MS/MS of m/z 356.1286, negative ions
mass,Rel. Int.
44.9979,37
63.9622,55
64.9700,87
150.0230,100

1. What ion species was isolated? [M+Cl]-
2. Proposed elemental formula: C18H19N5O
3. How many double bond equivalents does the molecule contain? 12
4. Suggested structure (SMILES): O=C(NCCn1nccn1)NC(c1ccccc1)c1ccccc1
5. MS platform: Orbitrap ID-X
6. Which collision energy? 60% (normalized)
